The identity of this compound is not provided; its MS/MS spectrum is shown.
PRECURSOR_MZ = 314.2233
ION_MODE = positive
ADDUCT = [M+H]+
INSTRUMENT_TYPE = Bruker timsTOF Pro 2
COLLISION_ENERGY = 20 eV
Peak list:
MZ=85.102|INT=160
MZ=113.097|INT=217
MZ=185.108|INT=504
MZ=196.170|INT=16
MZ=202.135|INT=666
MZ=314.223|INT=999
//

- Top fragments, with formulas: 202.135 C12H16N3+, 185.108 C12H13N2+, 113.097 C7H13O+
- Which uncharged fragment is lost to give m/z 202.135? C7H12O
- What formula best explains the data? C19H27N3O
- SMILES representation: CCC(CC)CC(=O)NC1CCN(c2ccc(C#N)cc2)CC1
